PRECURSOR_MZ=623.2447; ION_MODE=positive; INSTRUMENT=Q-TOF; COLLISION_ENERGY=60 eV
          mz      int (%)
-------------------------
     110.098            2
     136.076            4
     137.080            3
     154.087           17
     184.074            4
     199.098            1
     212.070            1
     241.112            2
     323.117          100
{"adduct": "[2M+Na]+", "formula": "C17H17FN2O2", "precursor_ion": "C34H34F2N4NaO4+", "fragments": "323.117 C17H17FN2NaO2+; 184.074 C10H11NNaO+; 136.076 C8H10NO+", "smiles": "COc1ccc(C)c2c1N(C(=O)c1ccc(F)cn1)CCC2"}
